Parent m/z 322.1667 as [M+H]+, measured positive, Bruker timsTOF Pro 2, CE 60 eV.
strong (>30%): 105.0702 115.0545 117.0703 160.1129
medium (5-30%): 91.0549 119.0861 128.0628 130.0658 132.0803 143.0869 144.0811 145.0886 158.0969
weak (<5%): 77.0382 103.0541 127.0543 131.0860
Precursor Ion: C18H20N5O+
Diagnostic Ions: 91.0549 = benzyl/tropylium
Formula: C18H19N5O
Name: N-{pyrazolo[1,5-a]pyrimidin-7-yl}-2-(1,2,3,4-tetrahydroisoquinolin-2-yl)propanamide
Smiles: CC(C(=O)Nc1ccnc2ccnn12)N1CCc2ccccc2C1
